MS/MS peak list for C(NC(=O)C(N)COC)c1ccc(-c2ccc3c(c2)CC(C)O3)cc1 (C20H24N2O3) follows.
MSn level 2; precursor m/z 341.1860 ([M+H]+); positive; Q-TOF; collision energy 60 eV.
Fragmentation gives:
abundant	223.112 [C16H15O+], 195.081 [C14H11O+], 167.086 [C13H11+], 165.071 [C13H9+], 152.063 [C12H8+]
less abundant	208.088 [C15H12O+], 207.081 [C15H11O+], 194.073 [C14H10O+], 181.065 [C13H9O+], 180.093 [C14H12+], 179.085 [C14H11+], 178.079 [C14H10+], 154.077 [C12H10+], 91.054 [C7H7+]
low abundance	203.087 [C16H11+], 189.071 [C15H9+], 182.074 [C13H10O+], 155.085 [C12H11+], 141.070 [C11H9+], 115.055 [C9H7+]
